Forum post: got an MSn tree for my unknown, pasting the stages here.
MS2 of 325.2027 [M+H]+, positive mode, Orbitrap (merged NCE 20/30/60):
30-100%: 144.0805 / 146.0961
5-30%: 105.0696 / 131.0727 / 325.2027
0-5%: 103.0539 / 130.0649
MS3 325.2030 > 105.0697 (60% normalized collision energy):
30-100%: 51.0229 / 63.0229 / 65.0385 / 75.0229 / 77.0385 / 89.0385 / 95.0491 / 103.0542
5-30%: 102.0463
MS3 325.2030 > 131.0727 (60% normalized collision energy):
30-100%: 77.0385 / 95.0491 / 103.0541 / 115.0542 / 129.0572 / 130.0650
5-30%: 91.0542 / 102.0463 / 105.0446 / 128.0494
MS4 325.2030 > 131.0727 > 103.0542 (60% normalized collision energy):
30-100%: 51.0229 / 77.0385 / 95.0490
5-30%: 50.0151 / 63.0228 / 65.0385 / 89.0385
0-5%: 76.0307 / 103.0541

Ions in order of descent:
C19H25N4O+ -(C11H16N4O)-> C8H9+
C19H25N4O+ -(C10H16N3O)-> C9H9N+ -(CH2N)-> C8H7+
- What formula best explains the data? C19H24N4O
- Annotation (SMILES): C(=O)(NC1CN(C)Cc2ccccc21)c1ccnn1C1CCCC1
